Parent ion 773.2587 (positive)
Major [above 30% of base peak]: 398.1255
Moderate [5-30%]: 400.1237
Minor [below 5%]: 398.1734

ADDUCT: [2M+Na]+
FORMULA: C19H22ClN3O3
INSTRUMENT: Bruker timsTOF Pro 2
COLLISION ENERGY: 40 eV
CCS: 277.9
